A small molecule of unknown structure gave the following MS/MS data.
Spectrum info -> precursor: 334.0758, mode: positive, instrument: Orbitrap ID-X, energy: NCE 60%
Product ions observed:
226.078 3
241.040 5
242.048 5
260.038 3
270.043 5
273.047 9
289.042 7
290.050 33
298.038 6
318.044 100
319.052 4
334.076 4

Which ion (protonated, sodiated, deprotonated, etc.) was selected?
[M+H]+
State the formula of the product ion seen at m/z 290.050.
C14H10ClFN3O+
What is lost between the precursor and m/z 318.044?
CH4
Elemental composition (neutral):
C16H13ClFN3O2
Chemical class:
Diazanaphthalenes / Benzodiazines
Annotation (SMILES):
COc1cc2ncnc(Nc3ccc(Cl)cc3F)c2cc1OC
